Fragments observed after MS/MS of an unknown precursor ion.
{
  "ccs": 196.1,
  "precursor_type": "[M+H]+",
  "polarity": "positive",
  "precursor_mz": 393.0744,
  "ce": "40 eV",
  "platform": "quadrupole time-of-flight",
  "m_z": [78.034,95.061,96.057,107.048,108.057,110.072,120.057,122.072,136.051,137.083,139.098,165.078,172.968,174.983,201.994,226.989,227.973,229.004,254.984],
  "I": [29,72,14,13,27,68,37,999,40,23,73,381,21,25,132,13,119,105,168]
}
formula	C15H14Cl2N8O
smiles	O=C(Nc1cnn(-c2ncc(Cl)cc2Cl)c1)N1CCC(c2nnc[nH]2)C1
